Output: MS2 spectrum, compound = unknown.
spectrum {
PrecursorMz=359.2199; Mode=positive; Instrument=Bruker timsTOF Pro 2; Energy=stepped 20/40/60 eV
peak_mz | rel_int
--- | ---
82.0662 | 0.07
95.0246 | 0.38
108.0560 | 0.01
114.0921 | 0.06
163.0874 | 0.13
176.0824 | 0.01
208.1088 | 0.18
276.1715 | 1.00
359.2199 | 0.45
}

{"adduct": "[M+H]+", "neutral_mass": "358.2117", "precursor_ion": "C18H27N6O2+", "fragments": "276.1715 C15H22N3O2+, 208.1088 C10H14N3O2+, 95.0246 C4H3N2O+", "formula": "C18H26N6O2", "rdbe": "9", "groups": "amide, methoxy, aniline nitrogen, pyrrolidine, pyrazole", "smiles": "COC1CC(Cn2ccc(N)n2)N(C(=O)c2ccn(C3CCCC3)n2)C1"}
